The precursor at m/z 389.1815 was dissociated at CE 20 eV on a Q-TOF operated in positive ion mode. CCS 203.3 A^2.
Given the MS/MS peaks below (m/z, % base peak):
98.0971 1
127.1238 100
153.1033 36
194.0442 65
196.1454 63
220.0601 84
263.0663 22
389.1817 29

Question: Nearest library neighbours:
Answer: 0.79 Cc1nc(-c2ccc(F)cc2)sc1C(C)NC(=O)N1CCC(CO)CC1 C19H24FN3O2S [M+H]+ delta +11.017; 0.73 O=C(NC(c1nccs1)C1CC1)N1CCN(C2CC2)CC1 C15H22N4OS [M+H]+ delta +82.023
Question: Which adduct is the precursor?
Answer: [M+H]+
Question: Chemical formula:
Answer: C20H25FN4OS
Question: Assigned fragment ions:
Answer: 220.0601 C12H11FNS+, 194.0442 C10H9FNS+, 127.1238 C7H15N2+
Question: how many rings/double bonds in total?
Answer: 10
Question: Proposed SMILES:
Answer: Cc1nc(-c2ccc(F)cc2)sc1C(C)NC(=O)N1CCN(C2CC2)CC1
